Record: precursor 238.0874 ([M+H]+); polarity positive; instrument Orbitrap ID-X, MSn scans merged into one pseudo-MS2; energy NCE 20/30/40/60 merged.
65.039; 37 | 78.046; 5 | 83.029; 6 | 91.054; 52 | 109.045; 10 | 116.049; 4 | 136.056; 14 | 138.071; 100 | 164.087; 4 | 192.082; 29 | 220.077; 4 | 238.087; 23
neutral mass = 237.0801
candidate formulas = C12H12FNO3 (0.0 ppm), C10H14F3NS (+0.9 ppm), C6H13FN5O2P (+4.4 ppm), C15H11NO2 (+4.8 ppm); 8 CHNOPSFCl formulas within 5 ppm
formula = C12H12FNO3
groups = carboxylic acid; lactam; benzene ring; aryl fluoride
name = 1-(2-fluoro-4-methylphenyl)-5-oxopyrrolidine-3-carboxylic acid
smiles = Cc1ccc(N2CC(C(=O)O)CC2=O)c(F)c1
